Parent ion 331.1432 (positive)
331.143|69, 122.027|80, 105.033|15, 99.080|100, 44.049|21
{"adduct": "[M+H]+", "formula": "C13H22N4O4S", "fragments": "122.027 C3H8NO2S+, 99.080 C6H11O+, 44.049 C2H6N+", "smiles": "CN(CC(=O)Nc1cnn(CC2CCOCC2)c1)S(C)(=O)=O", "instrument": "Orbitrap ID-X", "collision_energy": "30% (normalized)"}
